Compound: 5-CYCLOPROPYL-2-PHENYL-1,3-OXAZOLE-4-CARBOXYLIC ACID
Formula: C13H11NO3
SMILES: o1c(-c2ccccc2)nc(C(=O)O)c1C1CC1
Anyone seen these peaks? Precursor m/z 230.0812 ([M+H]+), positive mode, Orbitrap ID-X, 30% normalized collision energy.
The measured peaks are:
Big peaks: 184.0758 [C12H10NO+]
Mid-size peaks: 104.0492, 212.0707 [C13H10NO2+], 230.0815 [C13H12NO3+]
Small peaks: 103.0539, 156.0808 [C11H10N+]
